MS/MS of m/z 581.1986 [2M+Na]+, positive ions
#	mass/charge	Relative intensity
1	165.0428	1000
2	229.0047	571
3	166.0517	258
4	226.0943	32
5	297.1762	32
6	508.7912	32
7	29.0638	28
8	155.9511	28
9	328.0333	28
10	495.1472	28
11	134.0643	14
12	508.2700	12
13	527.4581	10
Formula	C13H17N3O2S
Fragments	229.0047 C9H6N2NaO2S+, 165.0428 C9H6N2Na+
Name	diethyl[(quinolin-8-yl)sulfamoyl]amine
Smiles	CCN(CC)S(=O)(=O)Nc1cccc2cccnc12
Instrument	Bruker timsTOF Pro 2
Collision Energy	60 eV
Ccs	285.3
